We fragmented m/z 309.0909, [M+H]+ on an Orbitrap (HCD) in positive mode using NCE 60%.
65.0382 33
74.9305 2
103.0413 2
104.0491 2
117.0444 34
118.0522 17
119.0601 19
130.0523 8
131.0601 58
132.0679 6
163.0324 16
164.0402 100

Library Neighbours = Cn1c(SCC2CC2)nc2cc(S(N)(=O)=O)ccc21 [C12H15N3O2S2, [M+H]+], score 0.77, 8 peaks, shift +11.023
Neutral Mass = 308.0844
Formula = C15H12N6S
Precursor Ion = C15H13N6S+
Smiles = Cn1c(Sc2nnnn2-c2ccccc2)nc2ccccc21
Name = 1-methyl-2-[(1-phenyl-1H-tetraazol-5-yl)sulfanyl]-1H-benzimidazole
